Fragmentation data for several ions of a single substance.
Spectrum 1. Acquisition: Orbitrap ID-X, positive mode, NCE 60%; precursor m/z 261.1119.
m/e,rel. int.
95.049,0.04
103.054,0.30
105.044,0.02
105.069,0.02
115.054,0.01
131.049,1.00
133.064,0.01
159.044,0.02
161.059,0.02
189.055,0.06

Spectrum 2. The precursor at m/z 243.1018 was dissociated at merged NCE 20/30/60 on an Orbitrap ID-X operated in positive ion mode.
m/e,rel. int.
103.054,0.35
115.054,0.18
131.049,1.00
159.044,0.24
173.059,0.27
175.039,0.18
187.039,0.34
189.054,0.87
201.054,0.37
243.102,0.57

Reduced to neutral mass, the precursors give 260.1046 from 261.1119 as [M+H]+, 260.1051 from 243.1018 as [M+H-H2O]+.
{"formula": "C15H16O4", "fragments": "from the [M+H-H2O]+ precursor, 201.054 C12H9O3+; 189.054 C11H9O3+; 187.039 C11H7O3+; 131.049 C9H7O+; 103.054 C8H7+", "np_class": "Shikimates and Phenylpropanoids > Coumarins", "name": "Meranzin", "smiles": "COc1ccc2ccc(=O)oc2c1CC1OC1(C)C", "reported_from": "Murraya gleniei, Murraya paniculata, Murraya exotica and others"}
